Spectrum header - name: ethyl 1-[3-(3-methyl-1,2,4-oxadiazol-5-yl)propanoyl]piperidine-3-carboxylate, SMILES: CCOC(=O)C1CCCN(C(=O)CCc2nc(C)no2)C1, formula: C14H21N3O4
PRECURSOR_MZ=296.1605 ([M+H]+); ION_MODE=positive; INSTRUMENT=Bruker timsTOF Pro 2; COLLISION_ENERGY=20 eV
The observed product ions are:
+++ >30%: 296.161 158.118 139.051
++ 5-30%: 250.119 112.076
+ <5%: 113.060
Ion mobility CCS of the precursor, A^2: 168.0
